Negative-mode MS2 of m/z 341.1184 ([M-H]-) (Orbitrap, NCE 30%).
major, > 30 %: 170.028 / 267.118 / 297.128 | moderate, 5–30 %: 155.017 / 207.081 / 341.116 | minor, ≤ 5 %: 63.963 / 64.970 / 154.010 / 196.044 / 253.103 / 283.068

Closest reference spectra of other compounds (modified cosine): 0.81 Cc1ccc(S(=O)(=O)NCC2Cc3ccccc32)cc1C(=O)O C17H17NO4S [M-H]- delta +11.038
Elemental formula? C15H22N2O5S
Observed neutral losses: CO2 (carbon dioxide) to 297.128
SMILES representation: Cc1cc(C(=O)O)ccc1S(=O)(=O)NCCN1CCCOCC1
